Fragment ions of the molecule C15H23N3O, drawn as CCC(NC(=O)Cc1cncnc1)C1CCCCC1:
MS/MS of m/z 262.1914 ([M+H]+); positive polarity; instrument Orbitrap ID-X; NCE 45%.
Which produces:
mass | height % | label
:--- | :--- | :---
55.0541 | 18 | C4H7+
57.0698 | 3 | C4H9+
58.0650 | 3 | C3H8N+
68.0493 | 6 | C4H6N+
69.0697 | 31 | C5H9+
81.0698 | 7 | C6H9+
83.0602 | 11 | 
83.0854 | 17 | C6H11+
93.0446 | 7 | C5H5N2+
94.0525 | 11 | C5H6N2+
95.0602 | 34 | C5H7N2+
96.0443 | 7 | C5H6NO+
110.0711 | 6 | C5H8N3+
111.0552 | 11 | 
121.0395 | 71 | C6H5N2O+
123.0551 | 5 | C6H7N2O+
138.0661 | 100 | C6H8N3O+
140.1434 | 21 | C9H18N+
262.1914 | 12 | C15H24N3O+
